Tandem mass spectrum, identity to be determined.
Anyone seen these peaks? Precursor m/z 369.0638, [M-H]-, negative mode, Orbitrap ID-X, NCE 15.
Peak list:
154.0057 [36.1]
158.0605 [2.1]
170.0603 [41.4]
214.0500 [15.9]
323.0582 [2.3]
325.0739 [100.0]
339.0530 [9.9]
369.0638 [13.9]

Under [M-H]-, neutral M equals 369.0638 + 1.0073 = 370.0711 Da.
Of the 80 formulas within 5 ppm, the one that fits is C19H15ClN2O4 (-2.6 ppm, RDBE 13).
Proposed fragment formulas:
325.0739 C18H14ClN2O2-, loss of carbon dioxide (CO2)
214.0500 C12H8NO3-, loss of C7H6ClNO
170.0603 C11H8NO-, loss of C8H6ClNO3
154.0057 C7H5ClNO-, loss of C12H9NO3
Cleavage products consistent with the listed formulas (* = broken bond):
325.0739 *C(Cc1cc(=O)[nH]c2ccccc12)NC(=O)c1ccc(Cl)cc1
214.0500 *C(Cc1cc(=O)[nH]c2ccccc12)C(=O)O
170.0603 *C(*)Cc1cc(=O)[nH]c2ccccc12
154.0057 *NC(=O)c1ccc(Cl)cc1
The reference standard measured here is rebamipide, C19H15ClN2O4, c1cc(Cl)ccc1C(=O)NC(Cc1cc(=O)[nH]c2ccccc12)C(=O)O.
Chemotaxonomic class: Benzene and substituted derivatives / Benzoic acids and derivatives
